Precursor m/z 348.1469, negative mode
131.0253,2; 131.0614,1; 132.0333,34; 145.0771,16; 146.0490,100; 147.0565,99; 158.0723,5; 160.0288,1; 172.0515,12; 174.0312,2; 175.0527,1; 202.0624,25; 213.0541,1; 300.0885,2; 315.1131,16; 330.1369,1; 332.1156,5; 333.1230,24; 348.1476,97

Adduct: [M-H]-
Formula: C19H19N5O2
Neutral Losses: CH3 (a methyl radical) to 333.1230
Groups: amide; benzene ring; imidazole
Smiles: Cc1cccc2nc(CNC(=O)c3ccc4c(c3)[nH]c(=O)n4C)n(C)c12
Instrument: Bruker timsTOF Pro 2
Collision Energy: 40 eV
Ccs: 197.2
